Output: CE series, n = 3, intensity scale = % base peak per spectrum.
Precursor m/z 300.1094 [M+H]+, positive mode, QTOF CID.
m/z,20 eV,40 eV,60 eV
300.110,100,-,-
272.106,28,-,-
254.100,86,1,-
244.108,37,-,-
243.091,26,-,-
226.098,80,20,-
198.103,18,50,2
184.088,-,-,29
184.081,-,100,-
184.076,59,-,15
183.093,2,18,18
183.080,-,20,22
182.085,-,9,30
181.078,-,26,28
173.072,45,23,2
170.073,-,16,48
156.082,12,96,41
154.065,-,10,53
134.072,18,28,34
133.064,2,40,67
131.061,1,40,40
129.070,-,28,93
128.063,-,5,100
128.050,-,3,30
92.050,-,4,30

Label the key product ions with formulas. 243.091 C12H11N4O2+; 184.076 C12H10NO+; 156.082 C11H10N+; 154.065 C11H8N+; 128.050 C9H6N+; 92.050 C6H6N+
What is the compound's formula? C14H13N5O3
Which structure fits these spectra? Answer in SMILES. O=C(O)CCC12CCC(=O)N1c1ccccc1-c1nnnn12
